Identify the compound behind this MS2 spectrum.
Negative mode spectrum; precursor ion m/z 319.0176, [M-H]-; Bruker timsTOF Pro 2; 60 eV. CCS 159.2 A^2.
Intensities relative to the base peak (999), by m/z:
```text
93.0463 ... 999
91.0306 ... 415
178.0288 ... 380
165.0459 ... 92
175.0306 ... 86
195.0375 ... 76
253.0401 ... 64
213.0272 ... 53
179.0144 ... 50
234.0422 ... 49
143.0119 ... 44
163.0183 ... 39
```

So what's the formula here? C12H8F4N2O2S
Structural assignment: c1ccc(NS(=O)(=O)c2ccc(F)c(C(F)(F)F)c2)nc1
Exam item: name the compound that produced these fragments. 4-fluoro-N-(pyridin-2-yl)-3-(trifluoromethyl)benzene-1-sulfonamide
